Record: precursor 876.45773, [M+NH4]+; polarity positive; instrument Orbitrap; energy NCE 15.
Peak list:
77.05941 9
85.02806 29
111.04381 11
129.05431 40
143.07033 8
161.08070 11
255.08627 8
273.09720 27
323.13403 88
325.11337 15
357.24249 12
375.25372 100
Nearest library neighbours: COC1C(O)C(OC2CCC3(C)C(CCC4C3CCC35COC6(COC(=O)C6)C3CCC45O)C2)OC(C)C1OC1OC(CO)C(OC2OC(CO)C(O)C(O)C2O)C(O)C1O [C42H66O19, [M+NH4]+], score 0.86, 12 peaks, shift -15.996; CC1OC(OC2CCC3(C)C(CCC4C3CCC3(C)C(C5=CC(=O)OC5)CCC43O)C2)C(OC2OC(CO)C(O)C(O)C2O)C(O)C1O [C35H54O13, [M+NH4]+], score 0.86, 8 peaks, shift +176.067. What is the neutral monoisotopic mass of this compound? 858.4249. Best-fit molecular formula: C42H66O18. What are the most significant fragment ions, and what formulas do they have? 375.25372 C23H35O4+, 323.13403 C13H23O9+, 129.05431 C6H9O3+. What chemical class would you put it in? Steroids and steroid derivatives / Steroid lactones. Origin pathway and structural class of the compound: Terpenoids; Steroids; Cardenolides. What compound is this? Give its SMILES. COC1C(O)C(OC2CCC3(C)C(CCC4C3CCC3(C)C(C5=CC(=O)OC5)CCC43O)C2)OC(C)C1OC1OC(COC2OC(CO)C(O)C(O)C2O)C(O)C(O)C1O. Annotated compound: Thevetin B. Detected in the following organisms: Thevetia peruviana, Thevetia neriifolia, Cerbera manghas, Nerium oleander, among others.
